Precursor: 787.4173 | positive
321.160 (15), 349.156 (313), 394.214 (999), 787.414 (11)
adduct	[2M+H]+
formula	C23H27N3O3
precursor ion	C46H55N6O6+
fragments	394.214 C23H28N3O3+; 349.156 C21H21N2O3+
rdbe	12
name	5-(2,3-dihydro-1-benzofuran-5-yl)-N-[1-(dimethylcarbamoyl)cyclohexyl]pyridine-3-carboxamide
smiles	CN(C)C(=O)C1(NC(=O)c2cncc(-c3ccc4c(c3)CCO4)c2)CCCCC1
instrument	Bruker timsTOF Pro 2
collision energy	20 eV
ccs	288.3
